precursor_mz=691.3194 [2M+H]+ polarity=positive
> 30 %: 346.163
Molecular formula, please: C17H22F3NO3. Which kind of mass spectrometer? Bruker timsTOF Pro 2. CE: 40 eV. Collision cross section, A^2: 251.0.
